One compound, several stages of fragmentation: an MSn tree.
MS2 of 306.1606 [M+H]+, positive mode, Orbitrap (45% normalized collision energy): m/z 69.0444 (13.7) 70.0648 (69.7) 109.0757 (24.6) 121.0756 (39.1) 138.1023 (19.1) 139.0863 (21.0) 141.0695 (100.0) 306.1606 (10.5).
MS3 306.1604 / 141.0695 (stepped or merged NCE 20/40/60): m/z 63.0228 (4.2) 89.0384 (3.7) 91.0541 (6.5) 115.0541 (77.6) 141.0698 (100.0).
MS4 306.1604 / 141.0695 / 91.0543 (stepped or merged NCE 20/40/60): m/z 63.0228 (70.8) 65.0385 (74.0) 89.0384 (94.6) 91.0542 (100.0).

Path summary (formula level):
C19H20N3O+, minus C8H11N3O gives C11H9+, minus C4H2 gives C7H7+
Question: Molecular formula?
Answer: C19H19N3O
Question: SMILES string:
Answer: O=C(Cc1cccc2ccccc12)N1CC(Cn2ccnc2)C1
